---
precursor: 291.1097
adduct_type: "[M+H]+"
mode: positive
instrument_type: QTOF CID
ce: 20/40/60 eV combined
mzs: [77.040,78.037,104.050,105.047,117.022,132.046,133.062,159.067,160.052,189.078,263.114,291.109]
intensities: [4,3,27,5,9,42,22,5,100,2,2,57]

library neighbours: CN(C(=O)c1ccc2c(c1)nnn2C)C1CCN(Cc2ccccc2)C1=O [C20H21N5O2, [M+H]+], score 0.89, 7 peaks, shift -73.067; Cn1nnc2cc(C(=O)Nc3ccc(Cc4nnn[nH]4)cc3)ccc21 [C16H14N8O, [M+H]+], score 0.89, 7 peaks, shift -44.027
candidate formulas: C13H14N4O4 (+3.2 ppm), C9H18F3N2O3P (+5.9 ppm), C8H14F4N4O3 (+7.7 ppm); 37 CHNOPSFCl formulas within 10 ppm
formula: C13H14N4O4
fragments: 160.052 C8H6N3O+; 159.067 C8H7N4+; 77.040 C6H5+
diagnostic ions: 77.040 = phenyl
smiles: Cn1nnc2cc(C(=O)N3CCOC(C(=O)O)C3)ccc21
name: 4-(1-methyl-1H-1,2,3-benzotriazole-5-carbonyl)morpholine-2-carboxylic acid
